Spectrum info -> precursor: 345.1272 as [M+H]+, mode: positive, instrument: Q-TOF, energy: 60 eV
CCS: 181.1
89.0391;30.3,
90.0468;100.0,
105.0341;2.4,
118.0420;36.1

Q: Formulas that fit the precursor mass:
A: C10H19ClF6N4 (-0.9 ppm), C18H20N2O3S (+1.3 ppm), C11H17FN8O2S (+5.8 ppm); 81 CHNOPSFCl formulas within 10 ppm
Q: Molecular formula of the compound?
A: C18H20N2O3S
Q: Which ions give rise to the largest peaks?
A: 118.0420 C8H6O+, 90.0468 C7H6+, 89.0391 C7H5+
Q: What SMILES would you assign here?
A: NC1CCN(C(=O)c2cccc(CS(=O)(=O)c3ccccc3)c2)C1
Q: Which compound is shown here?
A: 1-{3-[(benzenesulfonyl)methyl]benzoyl}pyrrolidin-3-amine
